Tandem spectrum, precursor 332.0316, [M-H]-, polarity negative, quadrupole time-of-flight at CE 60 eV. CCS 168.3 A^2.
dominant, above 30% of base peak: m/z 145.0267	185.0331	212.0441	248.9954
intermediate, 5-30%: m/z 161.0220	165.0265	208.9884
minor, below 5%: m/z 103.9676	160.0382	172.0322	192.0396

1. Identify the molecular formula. C12H10F3N3O3S
2. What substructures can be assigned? methoxy, aniline nitrogen, sulfonamide, benzene ring, pyrimidine, trifluoromethyl
3. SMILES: COc1cnc(NS(=O)(=O)c2ccc(C(F)(F)F)cc2)nc1
